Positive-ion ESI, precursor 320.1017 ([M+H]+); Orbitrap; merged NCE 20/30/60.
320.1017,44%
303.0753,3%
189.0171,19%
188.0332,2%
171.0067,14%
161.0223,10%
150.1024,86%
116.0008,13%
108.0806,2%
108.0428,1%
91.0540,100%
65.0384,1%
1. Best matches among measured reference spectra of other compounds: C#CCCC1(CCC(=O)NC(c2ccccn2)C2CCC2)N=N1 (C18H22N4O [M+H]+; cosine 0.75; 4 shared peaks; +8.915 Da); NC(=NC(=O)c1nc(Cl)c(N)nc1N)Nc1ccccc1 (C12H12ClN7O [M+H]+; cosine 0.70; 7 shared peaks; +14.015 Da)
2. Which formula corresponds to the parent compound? C13H14ClN7O
3. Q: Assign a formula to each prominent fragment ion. 303.0753 C13H12ClN6O+; 171.0067 C5H4ClN4O+; 150.1024 C8H12N3+; 91.0540 C7H7+
4. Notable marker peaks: 91.0540 = benzyl/tropylium
5. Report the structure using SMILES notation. NC(=NCc1ccccc1)NC(=O)c1nc(Cl)c(N)nc1N
6. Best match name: Benzamil
